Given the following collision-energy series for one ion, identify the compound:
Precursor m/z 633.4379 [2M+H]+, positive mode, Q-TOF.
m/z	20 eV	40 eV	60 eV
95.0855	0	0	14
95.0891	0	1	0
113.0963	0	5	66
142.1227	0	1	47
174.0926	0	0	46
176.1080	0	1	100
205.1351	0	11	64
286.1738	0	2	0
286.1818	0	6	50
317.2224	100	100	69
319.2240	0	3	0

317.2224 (C19H29N2O2+) is most intense at low collision energy but is overtaken by 176.1080 (C11H14NO+) at high collision energy.
fragments	317.2224 C19H29N2O2+; 286.1818 C18H24NO2+; 205.1351 C12H17N2O+; 176.1080 C11H14NO+; 174.0926 C11H12NO+; 142.1227 C8H16NO+; 113.0963 C7H13O+; 95.0855 C7H11+
formula	C19H28N2O2
smiles	O1CCC(C(C)NCC2CC(=O)N(C)C2c2ccccc2)CC1
name	1-methyl-4-({[1-(oxan-4-yl)ethyl]amino}methyl)-5-phenylpyrrolidin-2-one
